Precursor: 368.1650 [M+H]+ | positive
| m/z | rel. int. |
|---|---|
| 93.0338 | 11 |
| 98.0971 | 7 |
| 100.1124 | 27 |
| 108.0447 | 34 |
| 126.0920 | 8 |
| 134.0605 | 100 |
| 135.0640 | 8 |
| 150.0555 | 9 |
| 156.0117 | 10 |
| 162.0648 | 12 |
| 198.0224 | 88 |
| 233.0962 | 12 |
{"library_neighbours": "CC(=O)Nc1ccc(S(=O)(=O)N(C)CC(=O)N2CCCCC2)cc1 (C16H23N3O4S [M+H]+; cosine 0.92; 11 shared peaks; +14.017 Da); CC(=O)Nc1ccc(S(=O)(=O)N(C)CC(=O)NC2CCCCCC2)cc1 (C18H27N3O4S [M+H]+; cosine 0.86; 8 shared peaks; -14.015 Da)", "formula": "C17H25N3O4S", "groups": "amide; sulfonamide; benzene ring", "smiles": "CC(=O)Nc1ccc(S(=O)(=O)NC(C)C(=O)N2CCCCCC2)cc1", "name": "N-(4-{[1-(azepan-1-yl)-1-oxopropan-2-yl]sulfamoyl}phenyl)acetamide", "instrument": "Bruker timsTOF Pro 2", "collision_energy": "40 eV", "ccs": "188.6"}
